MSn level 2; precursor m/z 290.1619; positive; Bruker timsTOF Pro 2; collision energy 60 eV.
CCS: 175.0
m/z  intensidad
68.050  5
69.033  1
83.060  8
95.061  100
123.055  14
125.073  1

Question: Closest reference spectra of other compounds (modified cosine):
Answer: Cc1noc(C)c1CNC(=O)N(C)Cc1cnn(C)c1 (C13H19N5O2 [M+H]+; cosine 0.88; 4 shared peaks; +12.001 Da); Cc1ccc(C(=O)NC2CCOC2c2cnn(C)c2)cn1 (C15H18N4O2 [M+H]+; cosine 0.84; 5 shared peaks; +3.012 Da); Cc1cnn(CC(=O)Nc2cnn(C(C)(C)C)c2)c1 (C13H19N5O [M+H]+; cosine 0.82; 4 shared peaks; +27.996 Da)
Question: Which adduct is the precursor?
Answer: [M+H]+
Question: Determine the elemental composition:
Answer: C14H19N5O2
Question: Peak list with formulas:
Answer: 123.055 C6H7N2O+, 95.061 C5H7N2+, 83.060 C4H7N2+, 68.050 C4H6N+
Question: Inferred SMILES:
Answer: Cc1cnn(C2C(O)CC2NC(=O)Cc2nc[nH]c2C)c1
